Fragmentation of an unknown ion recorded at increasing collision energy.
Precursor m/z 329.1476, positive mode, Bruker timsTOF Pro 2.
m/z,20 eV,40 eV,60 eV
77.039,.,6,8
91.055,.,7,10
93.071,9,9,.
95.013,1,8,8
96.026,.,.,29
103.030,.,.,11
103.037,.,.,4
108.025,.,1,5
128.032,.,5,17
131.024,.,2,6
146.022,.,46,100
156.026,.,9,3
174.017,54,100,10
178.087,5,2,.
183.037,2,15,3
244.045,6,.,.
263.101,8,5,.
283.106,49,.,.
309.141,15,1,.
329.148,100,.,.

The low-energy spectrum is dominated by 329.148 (C16H20F3N2O2+), the high-energy spectrum by 146.022 (C6H3F3N+).
ADDUCT: [M+H]+
FORMULA: C16H19F3N2O2
SMILES: CCOC1CC2(CCN(C(=O)c3cccnc3C(F)(F)F)C2)C1
NAME: 2-ethoxy-6-[2-(trifluoromethyl)pyridine-3-carbonyl]-6-azaspiro[3.4]octane
